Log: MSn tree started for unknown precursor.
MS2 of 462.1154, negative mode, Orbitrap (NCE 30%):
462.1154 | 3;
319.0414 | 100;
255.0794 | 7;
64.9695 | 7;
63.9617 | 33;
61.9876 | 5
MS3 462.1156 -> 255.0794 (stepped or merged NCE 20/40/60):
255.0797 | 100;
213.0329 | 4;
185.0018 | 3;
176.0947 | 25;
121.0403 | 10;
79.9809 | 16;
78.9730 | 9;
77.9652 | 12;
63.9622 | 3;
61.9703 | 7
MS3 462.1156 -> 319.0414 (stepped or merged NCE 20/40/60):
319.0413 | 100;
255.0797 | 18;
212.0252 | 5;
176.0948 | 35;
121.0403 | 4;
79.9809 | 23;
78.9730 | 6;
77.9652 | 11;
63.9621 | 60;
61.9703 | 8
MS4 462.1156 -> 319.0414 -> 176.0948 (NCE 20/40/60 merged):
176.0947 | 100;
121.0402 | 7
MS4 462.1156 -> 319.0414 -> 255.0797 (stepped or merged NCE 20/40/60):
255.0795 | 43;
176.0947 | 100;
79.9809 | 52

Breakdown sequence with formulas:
C21H24N3O5S2- -(C10H9NO2S)-> C11H15N2O3S-
C21H24N3O5S2- -(C10H9N)-> C11H15N2O5S2- -(O2S)-> C11H15N2O3S-
1. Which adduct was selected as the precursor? [M-H]-
2. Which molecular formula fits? C21H25N3O5S2
3. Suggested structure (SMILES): C1CCCS(=O)(=O)N1c1ccc(OC)c(S(=O)(=O)NCCc2c[nH]c3ccccc23)c1
